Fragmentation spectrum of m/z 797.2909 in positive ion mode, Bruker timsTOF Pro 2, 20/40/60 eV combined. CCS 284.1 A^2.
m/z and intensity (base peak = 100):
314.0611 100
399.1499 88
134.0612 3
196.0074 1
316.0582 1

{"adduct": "[2M+H]+", "neutral_mass": "398.1413", "formula": "C20H22N4O3S", "fragments": "134.0612 C8H8NO+", "groups": "amide, aniline nitrogen, sulfonamide, benzene ring, pyridine", "smiles": "Cc1cc(C(=O)NC2CCCC2)ccc1NS(=O)(=O)c1c[nH]c2ncccc12", "name": "N-cyclopentyl-3-methyl-4-{1H-pyrrolo[2,3-b]pyridine-3-sulfonamido}benzamide"}
